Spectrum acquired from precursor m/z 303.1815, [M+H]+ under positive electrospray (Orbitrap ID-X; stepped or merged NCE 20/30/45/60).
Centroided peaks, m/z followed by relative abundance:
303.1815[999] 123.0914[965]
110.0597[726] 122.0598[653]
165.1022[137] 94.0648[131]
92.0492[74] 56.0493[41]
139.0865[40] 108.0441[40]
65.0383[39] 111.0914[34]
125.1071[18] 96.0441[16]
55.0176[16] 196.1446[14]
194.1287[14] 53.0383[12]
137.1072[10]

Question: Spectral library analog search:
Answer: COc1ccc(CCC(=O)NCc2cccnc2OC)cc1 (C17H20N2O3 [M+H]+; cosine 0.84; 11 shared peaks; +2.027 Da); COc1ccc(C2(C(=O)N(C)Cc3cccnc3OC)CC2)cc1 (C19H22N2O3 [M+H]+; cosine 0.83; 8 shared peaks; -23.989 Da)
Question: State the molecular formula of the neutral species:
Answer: C16H22N4O2
Question: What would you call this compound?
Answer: N-[(2-METHOXYPYRIDIN-3-YL)METHYL]-3-(1,3,5-TRIMETHYL-1H-PYRAZOL-4-YL)PROPANAMIDE
Question: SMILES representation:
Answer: COc1ncccc1CNC(=O)CCc1c(C)nn(C)c1C
